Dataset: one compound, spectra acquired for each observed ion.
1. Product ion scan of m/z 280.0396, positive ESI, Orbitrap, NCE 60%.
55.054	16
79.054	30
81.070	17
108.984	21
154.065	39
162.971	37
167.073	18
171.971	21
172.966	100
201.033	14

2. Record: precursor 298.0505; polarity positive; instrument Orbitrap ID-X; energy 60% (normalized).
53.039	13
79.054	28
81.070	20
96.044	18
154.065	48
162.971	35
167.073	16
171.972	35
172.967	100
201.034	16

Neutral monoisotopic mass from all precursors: 297.0429 from 280.0396 as [M+H-H2O]+; 297.0432 from 298.0505 as [M+H]+.
Formula	C13H13Cl2N3O
Fragments	from the [M+H]+ precursor, 53.039 C4H5+
Smiles	OC1(Cc2cn(-c3ccc(Cl)c(Cl)c3)nn2)CCC1
